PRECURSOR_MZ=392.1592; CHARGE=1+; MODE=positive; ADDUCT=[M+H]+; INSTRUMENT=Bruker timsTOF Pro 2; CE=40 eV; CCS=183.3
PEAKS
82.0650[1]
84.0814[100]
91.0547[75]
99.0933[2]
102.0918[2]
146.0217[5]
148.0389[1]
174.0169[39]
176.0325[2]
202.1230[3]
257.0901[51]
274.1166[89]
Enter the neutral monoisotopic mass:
391.1508
Which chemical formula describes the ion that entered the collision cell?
C20H21F3N3O2+
What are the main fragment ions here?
274.1166 C12H15F3N3O+, 91.0547 C7H7+, 84.0814 C5H10N+
Which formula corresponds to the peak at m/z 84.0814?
C5H10N+
Q: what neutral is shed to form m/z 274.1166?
C8H6O
Substructure-indicative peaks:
91.0547 = benzyl/tropylium; 84.0814 = tetrahydropyridinium (piperidine type)
Formula:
C20H20F3N3O2
What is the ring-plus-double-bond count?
11
Functional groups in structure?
amide; benzene ring; pyridine; piperidine; trifluoromethyl
Structural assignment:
O=C(NC1CCCN(C(=O)Cc2ccccc2)C1)c1cccnc1C(F)(F)F
